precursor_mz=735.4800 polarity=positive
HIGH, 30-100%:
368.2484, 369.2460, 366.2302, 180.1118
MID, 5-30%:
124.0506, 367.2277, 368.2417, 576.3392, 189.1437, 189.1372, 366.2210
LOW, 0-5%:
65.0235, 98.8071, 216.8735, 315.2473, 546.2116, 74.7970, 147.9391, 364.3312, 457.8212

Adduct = [2M+H]+
Formula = C21H29N5O
Groups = aniline nitrogen; urea; benzene ring; pyrazole
Smiles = CCC(C)n1ncc(NC(=O)N2CCCN3c4ccccc4CC3C2)c1C
Instrument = Bruker timsTOF Pro 2
Collision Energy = 20/40/60 eV combined
Ccs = 259.4
